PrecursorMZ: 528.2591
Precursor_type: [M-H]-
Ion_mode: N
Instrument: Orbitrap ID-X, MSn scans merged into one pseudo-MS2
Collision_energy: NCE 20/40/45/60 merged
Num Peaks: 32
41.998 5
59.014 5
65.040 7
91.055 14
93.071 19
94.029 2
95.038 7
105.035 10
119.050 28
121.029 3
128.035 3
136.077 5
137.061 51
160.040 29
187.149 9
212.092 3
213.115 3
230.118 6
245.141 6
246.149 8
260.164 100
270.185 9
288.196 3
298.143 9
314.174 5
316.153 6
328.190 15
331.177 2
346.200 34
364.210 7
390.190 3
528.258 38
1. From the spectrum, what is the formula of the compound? C29H39NO8
2. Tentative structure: C1(=O)C2=C(CN1C(CCC(=O)O)C(=O)O)C(OC)C(OC(=O)C=CC=CC=CC)C1C(C)(C)CCCC21C
